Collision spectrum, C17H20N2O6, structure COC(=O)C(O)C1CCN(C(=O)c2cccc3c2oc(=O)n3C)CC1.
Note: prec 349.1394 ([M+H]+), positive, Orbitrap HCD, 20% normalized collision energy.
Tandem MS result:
TALL [> 30 %]: 176.0343 289.1186 349.1392. MEDIUM [5–30 %]: 156.1018. SHORT [≤ 5 %]: 204.0740.
